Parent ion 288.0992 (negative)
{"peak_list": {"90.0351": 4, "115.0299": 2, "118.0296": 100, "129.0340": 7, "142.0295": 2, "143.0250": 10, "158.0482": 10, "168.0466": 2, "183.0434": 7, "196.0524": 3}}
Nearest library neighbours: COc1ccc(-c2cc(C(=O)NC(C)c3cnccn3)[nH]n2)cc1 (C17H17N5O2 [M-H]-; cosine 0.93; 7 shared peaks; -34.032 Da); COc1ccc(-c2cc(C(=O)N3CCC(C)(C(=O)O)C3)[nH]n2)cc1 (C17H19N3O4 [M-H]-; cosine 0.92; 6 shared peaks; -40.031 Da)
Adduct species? [M-H]-
Give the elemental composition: C14H15N3O4
Which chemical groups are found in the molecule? ester; amide; methoxy; benzene ring; pyrazole
Record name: methyl 2-{[3-(4-methoxyphenyl)-1H-pyrazol-5-yl]formamido}acetate
Deduced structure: COC(=O)CNC(=O)c1cc(-c2ccc(OC)cc2)n[nH]1
Instrument: Bruker timsTOF Pro 2
Energy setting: 60 eV
CCS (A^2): 175.0
